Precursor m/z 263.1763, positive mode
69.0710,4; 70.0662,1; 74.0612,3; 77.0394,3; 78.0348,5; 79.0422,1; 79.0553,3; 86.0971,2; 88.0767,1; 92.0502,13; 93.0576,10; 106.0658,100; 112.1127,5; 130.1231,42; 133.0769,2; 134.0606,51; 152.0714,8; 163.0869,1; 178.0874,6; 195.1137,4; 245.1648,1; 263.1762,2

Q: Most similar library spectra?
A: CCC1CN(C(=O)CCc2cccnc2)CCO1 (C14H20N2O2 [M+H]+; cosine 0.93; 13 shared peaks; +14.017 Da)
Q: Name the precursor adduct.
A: [M+H]+
Q: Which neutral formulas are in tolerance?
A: C8H22N8S (+0.8 ppm), C15H22N2O2 (+3.4 ppm), C14H27ClO2 (-3.6 ppm); 8 CHNOPSFCl formulas within 10 ppm
Q: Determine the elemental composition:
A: C15H22N2O2
Q: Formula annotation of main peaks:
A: 134.0606 C8H8NO+, 130.1231 C7H16NO+, 106.0658 C7H8N+
Q: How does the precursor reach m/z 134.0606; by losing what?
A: C7H15NO
Q: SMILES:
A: CCC1(C)CN(C(=O)CCc2cccnc2)CCO1
Q: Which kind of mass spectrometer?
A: Bruker timsTOF Pro 2
Q: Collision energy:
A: 40 eV
Q: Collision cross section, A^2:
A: 168.2
